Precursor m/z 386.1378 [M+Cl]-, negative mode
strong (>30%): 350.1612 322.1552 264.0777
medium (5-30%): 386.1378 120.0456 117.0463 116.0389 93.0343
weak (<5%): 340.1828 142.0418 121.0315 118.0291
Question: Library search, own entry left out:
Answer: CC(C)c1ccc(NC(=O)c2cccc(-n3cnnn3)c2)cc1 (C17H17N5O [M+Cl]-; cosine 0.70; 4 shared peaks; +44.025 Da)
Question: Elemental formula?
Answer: C19H21N5O2
Question: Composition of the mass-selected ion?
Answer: C19H21ClN5O2-
Question: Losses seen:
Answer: ClH (hydrogen chloride) to 350.1612
Question: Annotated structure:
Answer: COc1ccc(C(NC(=O)c2cccc(-n3cnnn3)c2)C(C)C)cc1
Question: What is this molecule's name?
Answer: N-[1-(4-methoxyphenyl)-2-methylpropyl]-3-(1H-1,2,3,4-tetrazol-1-yl)benzamide
Question: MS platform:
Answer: Bruker timsTOF Pro 2
Question: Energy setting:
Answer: 20/40/60 eV combined
Question: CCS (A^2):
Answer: 256.9
